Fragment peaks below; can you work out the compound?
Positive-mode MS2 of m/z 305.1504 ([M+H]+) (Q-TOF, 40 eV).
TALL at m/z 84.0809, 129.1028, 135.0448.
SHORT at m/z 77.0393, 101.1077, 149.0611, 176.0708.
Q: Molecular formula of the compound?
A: C16H20N2O4
Q: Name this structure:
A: 3-(1,3-dioxaindan-5-yl)-N-(2-oxoazepan-3-yl)propanamide
Q: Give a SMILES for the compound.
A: O=C(CCc1ccc2c(c1)OCO2)NC1CCCCNC1=O
